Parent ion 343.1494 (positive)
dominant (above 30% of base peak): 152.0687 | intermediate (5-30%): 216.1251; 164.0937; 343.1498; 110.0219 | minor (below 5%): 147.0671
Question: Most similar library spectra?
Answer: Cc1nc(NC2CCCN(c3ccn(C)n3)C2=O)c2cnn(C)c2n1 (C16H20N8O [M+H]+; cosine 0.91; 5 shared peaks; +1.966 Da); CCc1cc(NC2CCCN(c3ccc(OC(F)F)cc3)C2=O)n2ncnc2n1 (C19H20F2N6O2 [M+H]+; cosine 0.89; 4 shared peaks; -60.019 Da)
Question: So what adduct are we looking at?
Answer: [M+H]+
Question: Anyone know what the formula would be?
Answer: C14H17F3N6O
Question: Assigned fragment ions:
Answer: 152.0687 C6H9F3N+; 110.0219 C3H3F3N+
Question: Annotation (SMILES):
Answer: FC(F)(F)CN1CCCC(Nc2nc(C)nc3c2cnn3C)C1=O
Question: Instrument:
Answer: Bruker timsTOF Pro 2
Question: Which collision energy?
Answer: 40 eV
Question: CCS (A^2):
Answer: 175.3
